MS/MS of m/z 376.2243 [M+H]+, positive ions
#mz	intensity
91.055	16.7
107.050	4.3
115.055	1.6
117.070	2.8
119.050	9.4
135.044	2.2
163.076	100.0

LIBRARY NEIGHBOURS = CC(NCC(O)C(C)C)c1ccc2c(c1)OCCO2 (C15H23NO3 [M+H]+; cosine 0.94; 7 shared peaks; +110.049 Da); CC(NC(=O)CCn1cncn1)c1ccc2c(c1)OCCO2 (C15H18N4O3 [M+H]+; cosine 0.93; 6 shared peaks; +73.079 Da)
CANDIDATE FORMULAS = C20H29N3O4 (+3.2 ppm), C17H33N3O4S (-5.7 ppm), C14H30N7O3P (+6.0 ppm); 40 CHNOPSFCl formulas within 10 ppm
FORMULA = C20H29N3O4
NAME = 3-[(cyclohexylcarbamoyl)amino]-N-[2-(2,3-dihydro-1,4-benzodioxin-6-yl)ethyl]propanamide
SMILES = O=C(CCNC(=O)NC1CCCCC1)NCCc1ccc2c(c1)OCCO2
INSTRUMENT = Bruker timsTOF Pro 2
COLLISION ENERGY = 60 eV
CCS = 195.8
